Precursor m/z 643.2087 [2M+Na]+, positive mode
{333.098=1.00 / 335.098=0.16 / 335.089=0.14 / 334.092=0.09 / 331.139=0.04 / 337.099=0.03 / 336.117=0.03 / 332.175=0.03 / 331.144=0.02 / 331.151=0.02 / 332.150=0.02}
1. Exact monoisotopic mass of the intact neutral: 310.1084
2. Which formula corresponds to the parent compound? C15H19ClN2O3
3. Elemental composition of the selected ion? C30H38Cl2N4NaO6+
4. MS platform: Bruker timsTOF Pro 2
5. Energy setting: 20 eV
6. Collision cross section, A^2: 247.2
